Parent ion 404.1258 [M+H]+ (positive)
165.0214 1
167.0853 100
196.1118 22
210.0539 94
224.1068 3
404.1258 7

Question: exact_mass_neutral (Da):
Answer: 403.1200
Question: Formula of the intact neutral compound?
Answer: C22H18ClN5O
Question: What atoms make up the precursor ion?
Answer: C22H19ClN5O+
Question: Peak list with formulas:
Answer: 224.1068 C15H14NO+, 210.0539 C8H9ClN5+, 196.1118 C14H14N+, 167.0853 C13H11+
Question: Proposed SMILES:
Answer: O=C(NCc1nnnn1-c1ccc(Cl)cc1)C(c1ccccc1)c1ccccc1
Question: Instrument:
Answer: Orbitrap ID-X
Question: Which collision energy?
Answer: NCE 15
